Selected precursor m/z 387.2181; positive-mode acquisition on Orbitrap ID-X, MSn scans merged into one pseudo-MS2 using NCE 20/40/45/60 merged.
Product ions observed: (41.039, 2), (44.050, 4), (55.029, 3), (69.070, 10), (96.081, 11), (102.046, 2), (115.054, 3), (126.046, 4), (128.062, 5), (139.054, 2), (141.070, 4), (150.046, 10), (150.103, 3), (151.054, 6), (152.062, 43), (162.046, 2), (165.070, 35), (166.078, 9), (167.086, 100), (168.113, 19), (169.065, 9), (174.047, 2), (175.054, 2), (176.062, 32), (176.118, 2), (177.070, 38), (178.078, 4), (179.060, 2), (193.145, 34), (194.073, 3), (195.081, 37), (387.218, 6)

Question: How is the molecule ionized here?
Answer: [M+H]+
Question: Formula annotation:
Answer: C24H26N4O
Question: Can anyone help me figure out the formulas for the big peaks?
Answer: 195.081 C14H11O+, 193.145 C10H17N4+, 177.070 C14H9+, 176.062 C14H8+, 167.086 C13H11+, 165.070 C13H9+, 152.062 C12H8+, 96.081 C6H10N+
Question: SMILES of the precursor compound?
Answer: O=C(C1CC1c1ccc2ccccc2c1)N1CCn2c(nnc2C2CCCC2)C1
